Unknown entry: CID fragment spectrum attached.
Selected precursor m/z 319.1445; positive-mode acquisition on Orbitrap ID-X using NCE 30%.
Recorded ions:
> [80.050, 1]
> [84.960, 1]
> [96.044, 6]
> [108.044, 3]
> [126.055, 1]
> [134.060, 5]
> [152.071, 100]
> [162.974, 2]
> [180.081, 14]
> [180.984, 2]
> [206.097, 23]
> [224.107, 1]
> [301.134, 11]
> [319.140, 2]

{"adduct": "[M+H]+", "formula": "C20H18N2O2", "smiles": "OC(COc1ccccn1)Cn1c2ccccc2c2ccccc21"}
